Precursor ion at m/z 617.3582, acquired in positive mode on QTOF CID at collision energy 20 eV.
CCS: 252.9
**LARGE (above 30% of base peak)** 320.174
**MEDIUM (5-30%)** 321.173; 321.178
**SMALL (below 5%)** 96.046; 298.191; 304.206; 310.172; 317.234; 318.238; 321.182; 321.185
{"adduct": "[2M+Na]+", "neutral_mass": "297.1841", "formula": "C18H23N3O", "smiles": "CN(C)C(=O)CN1CCC(c2ccnc3ccccc23)CC1", "name": "N,N-dimethyl-2-[4-(quinolin-4-yl)piperidin-1-yl]acetamide"}
